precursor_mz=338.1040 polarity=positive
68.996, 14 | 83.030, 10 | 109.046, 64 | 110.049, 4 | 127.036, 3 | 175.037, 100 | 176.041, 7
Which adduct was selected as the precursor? [M+H]+. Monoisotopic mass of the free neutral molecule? 337.0959. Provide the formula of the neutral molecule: C14H18F3NO3S. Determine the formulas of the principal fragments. 175.037 C8H6F3O+; 68.996 CF3+. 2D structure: CCN(Cc1ccc(OC(F)(F)F)cc1)C1CCS(=O)(=O)C1. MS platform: Bruker timsTOF Pro 2. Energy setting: 60 eV. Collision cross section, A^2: 172.9.
